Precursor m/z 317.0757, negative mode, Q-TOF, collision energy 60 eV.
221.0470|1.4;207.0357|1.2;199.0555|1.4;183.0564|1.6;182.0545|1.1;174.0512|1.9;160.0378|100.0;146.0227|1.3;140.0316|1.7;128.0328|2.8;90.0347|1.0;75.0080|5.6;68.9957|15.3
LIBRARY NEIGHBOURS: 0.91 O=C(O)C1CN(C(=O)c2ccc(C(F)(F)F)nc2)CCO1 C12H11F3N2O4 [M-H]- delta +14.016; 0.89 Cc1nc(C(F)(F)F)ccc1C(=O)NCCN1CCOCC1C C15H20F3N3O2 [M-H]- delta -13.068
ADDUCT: [M-H]-
NEUTRAL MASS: 318.0827
FORMULA: C13H13F3N2O4
FRAGMENTS: 160.0378 C7H5F3N-; 75.0080 C2H3O3-; 68.9957 CF3-
SMILES: Cc1nc(C(F)(F)F)ccc1C(=O)NC1CCOC1C(=O)O
